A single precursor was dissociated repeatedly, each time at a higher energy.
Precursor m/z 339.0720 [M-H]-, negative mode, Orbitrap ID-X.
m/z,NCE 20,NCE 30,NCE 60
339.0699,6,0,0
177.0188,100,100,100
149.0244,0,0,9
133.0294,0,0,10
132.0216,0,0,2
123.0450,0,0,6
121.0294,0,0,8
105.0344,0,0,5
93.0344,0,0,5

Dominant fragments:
177.0188 C9H5O4-, 133.0294 C8H5O2-
Composition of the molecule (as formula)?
C15H16O9
Biosynthetic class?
Shikimates and Phenylpropanoids; Coumarins; Simple coumarins
Assigned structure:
O=c1ccc2ccc(O)c(OC3OC(CO)C(O)C(O)C3O)c2o1
What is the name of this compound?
Daphnetin-8-glucoside
Biological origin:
Rhododendron lepidotum, Daphne oleoides, Daphne tangutica, Daphne pedunculata and 7 more
